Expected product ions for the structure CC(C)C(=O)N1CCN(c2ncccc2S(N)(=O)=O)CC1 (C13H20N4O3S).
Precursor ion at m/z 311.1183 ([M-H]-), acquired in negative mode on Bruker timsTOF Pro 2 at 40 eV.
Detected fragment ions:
- dominant, over 30%: 93.046 [C5H5N2-] 136.088 206.130 [C11H16N3O-]
- intermediate, 5 to 30%: 77.966 [NO2S-] 86.061 [C4H8NO-] 118.041 119.061 [C7H7N2-] 132.056 157.007 [C5H5N2O2S-] 198.034 [C7H8N3O2S-] 241.077 [C9H13N4O2S-] 311.120 [C13H19N4O3S-]
